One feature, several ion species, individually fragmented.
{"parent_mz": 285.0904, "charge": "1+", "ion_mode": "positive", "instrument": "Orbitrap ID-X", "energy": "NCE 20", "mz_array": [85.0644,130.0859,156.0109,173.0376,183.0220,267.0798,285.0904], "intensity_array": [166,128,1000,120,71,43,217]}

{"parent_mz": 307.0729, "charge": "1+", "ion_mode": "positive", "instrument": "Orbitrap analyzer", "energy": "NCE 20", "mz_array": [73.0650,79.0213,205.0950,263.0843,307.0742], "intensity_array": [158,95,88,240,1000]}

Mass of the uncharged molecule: 284.0831 from 285.0904 as [M+H]+, 284.0837 from 307.0729 as [M+Na]+.
FORMULA	C12H16N2O4S
FRAGMENTS	from the [M+Na]+ precursor, 263.0843 C11H16N2NaO2S+, 73.0650 C4H9O+
SMILES	O=C(O)c1csc(CCNC(=O)C2CCCCO2)n1
